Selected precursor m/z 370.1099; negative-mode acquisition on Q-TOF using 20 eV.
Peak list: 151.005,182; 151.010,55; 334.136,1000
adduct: [M+Cl]-
neutral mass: 335.1401
formula: C17H22ClN3O2
precursor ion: C17H22Cl2N3O2-
fragments: 334.136 C17H21ClN3O2-, 151.005 C7H4ClN2-
neutral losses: ClH (hydrogen chloride) to 334.136
smiles: N#Cc1ccc(NC(=O)CCN2CCCCC2CCO)cc1Cl
